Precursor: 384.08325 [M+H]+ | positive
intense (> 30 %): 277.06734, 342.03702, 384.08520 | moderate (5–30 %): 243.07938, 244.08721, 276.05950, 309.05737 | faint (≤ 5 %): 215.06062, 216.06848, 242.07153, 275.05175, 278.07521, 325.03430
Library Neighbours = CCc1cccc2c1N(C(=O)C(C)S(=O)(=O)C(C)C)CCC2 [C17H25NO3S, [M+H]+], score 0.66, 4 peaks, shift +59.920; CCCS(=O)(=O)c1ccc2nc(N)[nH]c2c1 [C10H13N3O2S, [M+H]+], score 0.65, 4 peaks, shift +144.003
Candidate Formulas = C11H18F5N3O2S2 (-0.2 ppm), C19H17N3O2S2 (-0.6 ppm), C12H15F2N3O9 (-4.3 ppm); 79 CHNOPSFCl formulas within 5 ppm
Formula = C19H17N3O2S2
Fragments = 342.03702 C16H12N3O2S2+, 276.05950 C16H10N3S+
Neutral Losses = C3H6 (propene) to 342.03702
Smiles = CC(C)S(=O)(=O)c1ccc2nccc(Nc3ccc4scnc4c3)c2c1
Instrument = Orbitrap ID-X, MSn scans merged into one pseudo-MS2
Collision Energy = stepped or merged NCE 20/40/45/60
